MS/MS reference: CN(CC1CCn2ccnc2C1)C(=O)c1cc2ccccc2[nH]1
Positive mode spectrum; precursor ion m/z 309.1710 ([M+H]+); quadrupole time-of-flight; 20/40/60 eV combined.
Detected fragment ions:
```text
89.039;12
116.050;11 "C8H6N+"
121.076;11 "C7H9N2+"
133.076;8 "C8H9N2+"
135.092;76 "C8H11N2+"
144.045;29 "C9H6NO+"
166.134;72 "C9H16N3+"
309.172;100 "C18H21N4O+"
```
CCS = 176.2
